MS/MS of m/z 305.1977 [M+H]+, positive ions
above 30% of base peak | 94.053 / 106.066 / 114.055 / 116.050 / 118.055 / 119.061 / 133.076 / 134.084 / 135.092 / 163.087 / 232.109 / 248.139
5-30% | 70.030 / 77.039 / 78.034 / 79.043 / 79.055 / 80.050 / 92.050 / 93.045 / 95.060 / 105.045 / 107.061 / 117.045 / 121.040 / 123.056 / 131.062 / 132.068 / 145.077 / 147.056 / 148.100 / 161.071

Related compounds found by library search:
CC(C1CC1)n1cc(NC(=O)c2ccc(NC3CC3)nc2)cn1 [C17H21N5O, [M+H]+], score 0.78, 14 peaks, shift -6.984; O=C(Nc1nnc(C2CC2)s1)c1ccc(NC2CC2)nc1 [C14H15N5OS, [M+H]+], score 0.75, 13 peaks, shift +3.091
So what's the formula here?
C16H24N4O2
Enter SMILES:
CC1CN(c2cc(C(=O)N3CCOCC3)ccn2)CC(C)N1
Instrument:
Bruker timsTOF Pro 2
Collision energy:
60 eV
Collision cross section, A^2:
181.3
